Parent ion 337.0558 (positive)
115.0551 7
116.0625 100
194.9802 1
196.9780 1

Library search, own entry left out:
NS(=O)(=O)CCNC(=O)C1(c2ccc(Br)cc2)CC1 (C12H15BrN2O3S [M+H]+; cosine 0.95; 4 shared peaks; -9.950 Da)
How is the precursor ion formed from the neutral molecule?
[M+H]+
Formula:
C15H17BrN2O2
Molecular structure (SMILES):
NC(=O)C1CCN(C(=O)C2(c3cccc(Br)c3)CC2)C1
Instrument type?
Bruker timsTOF Pro 2
Which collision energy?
40 eV
CCS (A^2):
168.8
